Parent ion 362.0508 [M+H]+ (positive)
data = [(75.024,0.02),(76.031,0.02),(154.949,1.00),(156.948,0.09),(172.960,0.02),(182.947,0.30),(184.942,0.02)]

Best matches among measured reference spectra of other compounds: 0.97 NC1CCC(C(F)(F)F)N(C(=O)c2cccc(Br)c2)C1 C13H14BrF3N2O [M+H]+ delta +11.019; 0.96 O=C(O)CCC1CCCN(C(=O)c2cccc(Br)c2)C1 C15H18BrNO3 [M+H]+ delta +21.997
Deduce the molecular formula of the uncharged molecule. C16H16BrN3O2
Assigned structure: c1(C(=O)N2CCC(c3nc(C4CC4)no3)C2)cccc(Br)c1
Which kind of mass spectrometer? Bruker timsTOF Pro 2
Collision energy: 60 eV
Collision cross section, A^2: 176.1
